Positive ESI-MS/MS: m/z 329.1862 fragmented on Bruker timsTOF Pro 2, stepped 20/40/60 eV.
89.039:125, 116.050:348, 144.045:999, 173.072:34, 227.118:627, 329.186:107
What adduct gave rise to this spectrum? [M+H]+. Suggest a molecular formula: C19H24N2O3. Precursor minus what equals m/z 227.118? C5H10O2. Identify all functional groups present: amide, nitrile, benzene ring, piperidine. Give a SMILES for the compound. Cc1ccc(C(=O)N2CCC(OCC3CCCO3)CC2)cc1C#N.
